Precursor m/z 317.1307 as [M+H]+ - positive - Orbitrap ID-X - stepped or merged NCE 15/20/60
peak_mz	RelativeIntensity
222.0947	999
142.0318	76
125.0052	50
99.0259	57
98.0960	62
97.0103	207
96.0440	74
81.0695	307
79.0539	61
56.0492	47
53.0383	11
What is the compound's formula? C17H20N2O2S
Proposed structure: O=C(Cc1cccs1)NC1CCC(Oc2ccccn2)CC1
